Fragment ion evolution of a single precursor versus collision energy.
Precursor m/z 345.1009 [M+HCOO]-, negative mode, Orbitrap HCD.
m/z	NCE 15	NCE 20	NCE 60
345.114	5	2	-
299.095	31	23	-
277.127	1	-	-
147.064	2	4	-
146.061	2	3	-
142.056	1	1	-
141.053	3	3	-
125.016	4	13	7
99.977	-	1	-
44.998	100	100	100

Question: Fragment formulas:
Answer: 299.095 C17H16ClN2O-; 125.016 C7H6Cl-
Question: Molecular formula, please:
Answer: C17H17ClN2O
Question: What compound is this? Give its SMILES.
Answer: C(NC(=O)Cc1ccc(Cl)cc1)c1cncc(C2CC2)c1
